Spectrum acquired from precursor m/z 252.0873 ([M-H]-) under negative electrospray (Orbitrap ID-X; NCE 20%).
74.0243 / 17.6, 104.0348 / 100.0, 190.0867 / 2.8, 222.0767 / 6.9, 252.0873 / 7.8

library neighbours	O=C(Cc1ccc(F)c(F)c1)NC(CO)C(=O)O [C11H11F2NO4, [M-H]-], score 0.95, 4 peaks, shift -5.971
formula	C12H15NO5
fragments	222.0767 C11H12NO4-, 104.0348 C3H6NO3-, 74.0243 C2H4NO2-
smiles	COc1ccc(CC(=O)NC(CO)C(=O)O)cc1
